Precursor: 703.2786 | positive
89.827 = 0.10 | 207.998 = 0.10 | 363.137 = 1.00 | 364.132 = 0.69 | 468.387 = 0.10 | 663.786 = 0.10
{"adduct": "[2M+Na]+", "neutral_mass": "340.1457", "formula": "C16H24N2O4S", "instrument": "Bruker timsTOF Pro 2", "collision_energy": "20 eV", "ccs": "209.4"}
